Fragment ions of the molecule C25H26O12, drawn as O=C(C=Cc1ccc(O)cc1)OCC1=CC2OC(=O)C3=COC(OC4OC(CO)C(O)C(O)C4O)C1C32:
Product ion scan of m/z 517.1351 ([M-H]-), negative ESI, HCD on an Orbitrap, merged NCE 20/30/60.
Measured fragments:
          mz  Rel. Int. %          Ion
======================================
    147.0449          100      C9H7O2-
    119.0500           60       C8H7O-
    163.0398           44      C9H7O3-
    191.0345           40     C10H7O4-
    145.0293            6      C9H5O2-
     59.0135            6      C2H3O2-
    517.1339            5   C25H25O12-
    117.0344            4       C8H5O-
     89.0243            4      C3H5O3-
